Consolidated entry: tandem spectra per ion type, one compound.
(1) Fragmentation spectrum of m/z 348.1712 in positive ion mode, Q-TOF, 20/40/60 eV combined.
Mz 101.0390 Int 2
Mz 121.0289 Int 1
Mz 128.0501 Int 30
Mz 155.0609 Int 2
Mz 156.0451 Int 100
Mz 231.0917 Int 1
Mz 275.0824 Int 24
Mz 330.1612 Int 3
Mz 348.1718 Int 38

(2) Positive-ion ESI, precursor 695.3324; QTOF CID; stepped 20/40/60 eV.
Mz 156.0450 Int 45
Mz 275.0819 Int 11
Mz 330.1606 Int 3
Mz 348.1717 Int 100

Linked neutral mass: 347.1639 from 348.1712 as [M+H]+; 347.1626 from 695.3324 as [2M+H]+
1. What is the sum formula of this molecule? C21H21N3O2
2. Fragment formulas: from the [M+H]+ precursor, 330.1612 C21H20N3O+; 275.0824 C17H11N2O2+; 156.0451 C10H6NO+; 128.0501 C9H6N+
3. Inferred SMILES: CCN(CC)C(=O)c1ccc(NC(=O)c2cccc3cccnc23)cc1
